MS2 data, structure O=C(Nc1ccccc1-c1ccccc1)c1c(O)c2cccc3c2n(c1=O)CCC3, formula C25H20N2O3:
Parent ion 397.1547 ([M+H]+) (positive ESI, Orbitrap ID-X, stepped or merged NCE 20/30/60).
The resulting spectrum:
170.0965=100.0 [C12H12N+] 160.0752=37.5 [C10H10NO+] 228.0656=25.2 [C13H10NO3+] 132.0439=20.2 [C8H6NO+] 132.0803=11.1 397.1546=10.8 [C25H21N2O3+] 379.1436=4.9 [C25H19N2O2+] 153.0695=4.2 [C12H9+] 118.0648=3.4 155.0703=2.7 81.0695=2.6
